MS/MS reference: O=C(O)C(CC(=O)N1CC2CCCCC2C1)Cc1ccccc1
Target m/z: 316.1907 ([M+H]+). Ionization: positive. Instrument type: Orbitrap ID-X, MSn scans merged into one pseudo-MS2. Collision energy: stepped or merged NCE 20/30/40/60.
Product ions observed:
126.1275 999
298.1800 903
145.0646 588
117.0697 540
173.0597 382
67.0540 362
115.0541 352
91.0541 263
109.1010 260
316.1899 144
152.1068 86
95.0853 79
89.0385 77
81.0696 62
190.0862 55
270.1851 54
